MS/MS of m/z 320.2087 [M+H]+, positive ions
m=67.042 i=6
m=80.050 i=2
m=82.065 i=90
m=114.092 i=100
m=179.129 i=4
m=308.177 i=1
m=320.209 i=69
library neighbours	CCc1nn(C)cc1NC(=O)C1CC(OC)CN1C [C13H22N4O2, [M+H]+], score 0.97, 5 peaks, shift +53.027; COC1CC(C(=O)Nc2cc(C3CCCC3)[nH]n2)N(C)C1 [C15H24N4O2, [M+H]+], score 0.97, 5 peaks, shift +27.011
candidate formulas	C16H25N5O2 (+1.9 ppm), C15H30ClN3O2 (-3.9 ppm), C11H25F4N5O (+6.0 ppm); 11 CHNOPSFCl formulas within 10 ppm
formula	C16H25N5O2
groups	amide, methoxy, tertiary amine, pyrrolidine
smiles	COC1CC(C(=O)N2CCCN(c3cccnn3)CC2)N(C)C1
instrument	Bruker timsTOF Pro 2
collision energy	stepped 20/40/60 eV
ccs	168.2
